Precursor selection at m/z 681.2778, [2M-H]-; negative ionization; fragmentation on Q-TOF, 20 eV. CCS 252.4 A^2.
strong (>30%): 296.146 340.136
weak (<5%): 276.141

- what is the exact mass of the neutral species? 341.1427
- Give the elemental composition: C20H20FNO3
- Report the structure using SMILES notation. O=C(O)Cc1cccc(C(=O)N(Cc2ccccc2F)C2CCC2)c1
